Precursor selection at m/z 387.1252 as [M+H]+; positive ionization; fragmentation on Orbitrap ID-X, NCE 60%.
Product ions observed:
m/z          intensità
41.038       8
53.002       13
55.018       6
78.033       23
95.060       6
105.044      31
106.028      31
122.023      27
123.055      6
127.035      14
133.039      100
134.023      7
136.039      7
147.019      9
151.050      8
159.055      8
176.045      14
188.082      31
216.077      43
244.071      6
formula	C19H16F2N4O3
rdbe	13
smiles	O=C(Cn1cc(-c2nc(C3CC3)no2)ccc1=O)NCc1ccc(F)cc1F
